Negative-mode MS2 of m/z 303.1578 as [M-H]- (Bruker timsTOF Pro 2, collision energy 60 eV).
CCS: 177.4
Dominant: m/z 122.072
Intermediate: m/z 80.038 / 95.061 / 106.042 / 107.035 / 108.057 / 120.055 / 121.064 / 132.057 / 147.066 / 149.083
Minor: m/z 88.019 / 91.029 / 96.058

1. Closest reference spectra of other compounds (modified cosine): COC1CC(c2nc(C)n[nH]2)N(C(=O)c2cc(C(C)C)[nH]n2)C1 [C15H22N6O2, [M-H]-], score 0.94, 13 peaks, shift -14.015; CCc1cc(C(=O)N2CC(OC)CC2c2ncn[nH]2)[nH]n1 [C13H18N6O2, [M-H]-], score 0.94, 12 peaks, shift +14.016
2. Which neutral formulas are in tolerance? C16H23F3O2 (+0.2 ppm), C14H20N6O2 (+1.0 ppm), C9H23F3N6S (-2.1 ppm), C9H21ClN10 (+3.8 ppm), C13H25ClN4O2 (-5.0 ppm); 23 CHNOPSFCl formulas within 10 ppm
3. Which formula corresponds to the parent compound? C14H20N6O2
4. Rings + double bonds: 8
5. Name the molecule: 5-[(2S,4R)-1-(3-ethyl-1H-pyrazole-5-carbonyl)-4-methoxypyrrolidin-2-yl]-3-methyl-1H-1,2,4-triazole
6. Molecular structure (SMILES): c1(C(=O)N2CC(OC)CC2c2nc(C)n[nH]2)cc(CC)n[nH]1
